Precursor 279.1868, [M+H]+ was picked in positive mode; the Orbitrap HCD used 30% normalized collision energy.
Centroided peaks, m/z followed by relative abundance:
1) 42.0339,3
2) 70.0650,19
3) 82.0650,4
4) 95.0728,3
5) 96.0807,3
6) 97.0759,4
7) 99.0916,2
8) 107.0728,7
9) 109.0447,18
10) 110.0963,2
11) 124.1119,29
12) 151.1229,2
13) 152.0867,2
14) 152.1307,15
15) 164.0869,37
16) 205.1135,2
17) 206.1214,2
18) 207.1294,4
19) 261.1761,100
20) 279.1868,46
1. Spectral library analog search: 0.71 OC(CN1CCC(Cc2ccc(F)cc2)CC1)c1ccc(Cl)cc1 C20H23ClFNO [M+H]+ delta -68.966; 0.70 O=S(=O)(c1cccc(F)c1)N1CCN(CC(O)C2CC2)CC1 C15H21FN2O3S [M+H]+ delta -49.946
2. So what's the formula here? C16H23FN2O
3. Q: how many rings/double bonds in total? 6
4. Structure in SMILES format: c1ccc(F)c(CN2CCN(CC(O)C3CC3)CC2)c1
